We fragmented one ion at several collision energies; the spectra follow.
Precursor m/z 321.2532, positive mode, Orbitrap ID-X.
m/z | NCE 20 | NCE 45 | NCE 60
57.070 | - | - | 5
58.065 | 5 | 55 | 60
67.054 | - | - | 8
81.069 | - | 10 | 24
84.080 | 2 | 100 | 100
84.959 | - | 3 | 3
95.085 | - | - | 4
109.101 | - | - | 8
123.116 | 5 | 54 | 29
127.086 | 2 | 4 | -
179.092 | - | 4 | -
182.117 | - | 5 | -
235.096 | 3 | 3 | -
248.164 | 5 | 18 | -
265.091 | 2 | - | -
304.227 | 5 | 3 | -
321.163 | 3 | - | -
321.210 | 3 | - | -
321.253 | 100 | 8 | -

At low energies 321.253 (C19H33N2O2+) dominates the spectrum; 84.080 (C5H10N+) does so at high energies.
ADDUCT	[M+H]+
FRAGMENTS	248.164 C15H22NO2+, 123.116 C9H15+, 84.080 C5H10N+, 81.069 C6H9+, 58.065 C3H8N+
FORMULA	C19H32N2O2
SMILES	CC1(C)CC(NC(=O)C2CC3CCCC(C2)C3=O)CC(C)(C)N1
